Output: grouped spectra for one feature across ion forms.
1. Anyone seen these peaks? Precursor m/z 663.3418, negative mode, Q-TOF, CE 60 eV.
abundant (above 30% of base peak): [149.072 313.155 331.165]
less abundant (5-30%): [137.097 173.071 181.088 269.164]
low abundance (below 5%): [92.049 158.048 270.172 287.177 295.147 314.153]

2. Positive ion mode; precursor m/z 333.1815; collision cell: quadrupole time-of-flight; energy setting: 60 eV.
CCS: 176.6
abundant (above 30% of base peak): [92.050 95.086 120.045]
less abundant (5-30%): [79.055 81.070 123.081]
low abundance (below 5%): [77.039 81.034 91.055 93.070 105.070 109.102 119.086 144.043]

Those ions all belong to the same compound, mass 332.1745 from 663.3418 as [2M-H]-; 332.1742 from 333.1815 as [M+H]+.
1. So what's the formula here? C18H24N2O4
2. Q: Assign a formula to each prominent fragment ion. from the [2M-H]- precursor, 331.165 C18H23N2O4-; 313.155 C18H21N2O3-; 173.071 C10H9N2O-; 149.072 C8H9N2O-; 137.097 C9H13O-
3. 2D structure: CNC(=O)c1ccccc1NC(=O)CC1(CC(=O)O)CCCCC1
4. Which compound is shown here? 2-[1-({[2-(methylcarbamoyl)phenyl]carbamoyl}methyl)cyclohexyl]acetic acid
